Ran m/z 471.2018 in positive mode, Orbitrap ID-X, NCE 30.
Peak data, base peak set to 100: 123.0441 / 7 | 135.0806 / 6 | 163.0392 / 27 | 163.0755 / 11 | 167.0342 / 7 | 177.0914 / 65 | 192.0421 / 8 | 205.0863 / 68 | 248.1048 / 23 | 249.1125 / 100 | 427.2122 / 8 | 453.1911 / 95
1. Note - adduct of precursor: [M+H]+
2. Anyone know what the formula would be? C26H30O8
3. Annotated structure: CCCCCc1cc2cc(O)cc(Oc3c(O)cc(O)c(C(=O)O)c3CCCCC)c2c(=O)o1
